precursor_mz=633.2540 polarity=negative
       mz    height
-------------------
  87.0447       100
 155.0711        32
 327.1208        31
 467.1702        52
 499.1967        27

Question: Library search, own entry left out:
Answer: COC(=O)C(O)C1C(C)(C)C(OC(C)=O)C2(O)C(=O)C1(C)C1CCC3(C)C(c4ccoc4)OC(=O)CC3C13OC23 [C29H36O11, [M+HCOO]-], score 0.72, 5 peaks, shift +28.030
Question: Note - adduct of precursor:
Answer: [M+HCOO]-
Question: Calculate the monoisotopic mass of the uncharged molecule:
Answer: 588.2571
Question: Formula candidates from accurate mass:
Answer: C18H44ClF2N8O5PS (+1.4 ppm), C31H40O11 (-2.2 ppm), C21H44ClF3N4O7S (-2.3 ppm), C27H41F5O6S (+2.4 ppm), C17H42F2N8O8S2 (+3.9 ppm); 276 CHNOPSFCl formulas within 5 ppm
Question: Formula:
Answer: C31H40O11
Question: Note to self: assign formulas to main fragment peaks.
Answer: 499.1967 C27H31O9-; 467.1702 C26H27O8-; 155.0711 C8H11O3-; 87.0447 C4H7O2-
Question: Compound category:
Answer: Triterpenoids
Question: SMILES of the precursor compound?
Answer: C123OC1C1(O)C(=O)C(C)(C(C(O)C(=O)OC)C(C)(C)C1OC(=O)C(C)C)C2CCC1(C)C(c2ccoc2)OC(=O)CC13
Question: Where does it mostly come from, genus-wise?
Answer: Swietenia
Question: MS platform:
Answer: Orbitrap ID-X
Question: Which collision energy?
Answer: NCE 15/20/60 merged
